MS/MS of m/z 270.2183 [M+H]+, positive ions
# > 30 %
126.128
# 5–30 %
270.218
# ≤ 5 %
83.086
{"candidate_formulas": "C14H27N3O2 (+2.6 ppm), C7H24FN9O (+8.3 ppm)", "formula": "C14H27N3O2", "smiles": "CCC1CCCN(CC(=O)N(CC)CC(=O)NC)C1", "name": "2-[N-ethyl-2-(3-ethylpiperidin-1-yl)acetamido]-N-methylacetamide", "instrument": "Bruker timsTOF Pro 2", "collision_energy": "20/40/60 eV combined", "ccs": "165.4"}
